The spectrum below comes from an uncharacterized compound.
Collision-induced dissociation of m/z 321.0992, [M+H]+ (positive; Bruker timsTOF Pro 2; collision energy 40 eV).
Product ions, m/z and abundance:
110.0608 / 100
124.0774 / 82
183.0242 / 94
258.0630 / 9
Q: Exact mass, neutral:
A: 320.0928
Q: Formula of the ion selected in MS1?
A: C16H18ClN2O3+
Q: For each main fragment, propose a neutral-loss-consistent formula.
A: 124.0774 C7H10NO+, 110.0608 C6H8NO+
Q: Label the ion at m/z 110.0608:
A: C6H8NO+
Q: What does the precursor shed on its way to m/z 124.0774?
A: C9H8ClNO2
Q: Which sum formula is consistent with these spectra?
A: C16H17ClN2O3
Q: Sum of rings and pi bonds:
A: 9
Q: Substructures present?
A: methoxy; secondary amine; benzene ring; pyridine; aryl chloride
Q: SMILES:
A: COc1ccc(CNCc2cc(Cl)c3c(c2)OCCO3)cn1
